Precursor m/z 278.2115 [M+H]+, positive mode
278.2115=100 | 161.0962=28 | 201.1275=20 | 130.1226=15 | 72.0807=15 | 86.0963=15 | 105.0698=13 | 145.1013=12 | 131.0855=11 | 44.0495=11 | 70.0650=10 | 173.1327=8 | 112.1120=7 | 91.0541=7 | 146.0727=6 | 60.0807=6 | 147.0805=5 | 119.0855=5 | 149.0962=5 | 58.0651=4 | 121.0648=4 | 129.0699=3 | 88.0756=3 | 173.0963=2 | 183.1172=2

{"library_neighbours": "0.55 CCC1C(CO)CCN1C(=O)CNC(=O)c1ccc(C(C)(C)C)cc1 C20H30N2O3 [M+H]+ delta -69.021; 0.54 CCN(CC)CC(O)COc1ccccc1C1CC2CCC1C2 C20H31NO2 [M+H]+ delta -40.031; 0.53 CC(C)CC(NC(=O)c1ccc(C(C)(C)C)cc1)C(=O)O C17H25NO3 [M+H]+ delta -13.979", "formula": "C17H27NO2", "fragments": "201.1275 C14H17O+, 161.0962 C11H13O+, 145.1013 C11H13+, 131.0855 C10H11+, 130.1226 C7H16NO+, 105.0698 C8H9+, 86.0963 C5H12N+, 72.0807 C4H10N+", "class": "Indanes", "smiles": "c1cc(OCC(O)C(C)NC(C)C)c2c(c1C)CCC2", "name": "Zenidolol", "instrument": "Orbitrap ID-X", "collision_energy": "merged NCE 20/45/60"}
